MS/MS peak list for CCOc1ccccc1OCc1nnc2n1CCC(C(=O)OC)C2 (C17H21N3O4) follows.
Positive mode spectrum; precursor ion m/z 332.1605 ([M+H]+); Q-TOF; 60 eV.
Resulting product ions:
136.0873=100[C7H10N3+] 134.0720=34[C7H8N3+] 194.0931=10[C9H12N3O2+] 180.0777=7[C8H10N3O2+] 95.0607=6 195.1008=5 78.0340=5 162.0674=3[C8H8N3O+] 93.0452=3[C5H5N2+] 96.0587=2[C6H8O+]
CCS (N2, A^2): 177.2
